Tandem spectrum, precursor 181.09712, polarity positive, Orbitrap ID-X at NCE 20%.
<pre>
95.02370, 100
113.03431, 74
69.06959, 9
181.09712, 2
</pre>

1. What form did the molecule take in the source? [M+H]+
2. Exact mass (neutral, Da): 180.0899
3. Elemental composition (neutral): C9H12N2O2
4. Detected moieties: carboxylic acid, pyrazole
5. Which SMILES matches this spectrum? C1CCCC1n1nccc1C(=O)O
